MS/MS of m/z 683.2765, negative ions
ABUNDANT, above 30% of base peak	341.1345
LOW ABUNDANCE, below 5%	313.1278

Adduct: [2M-H]-
Neutral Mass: 342.1416
Formula: C14H17F3N6O
Instrument: Bruker timsTOF Pro 2
Collision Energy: 40 eV
Ccs: 226.6
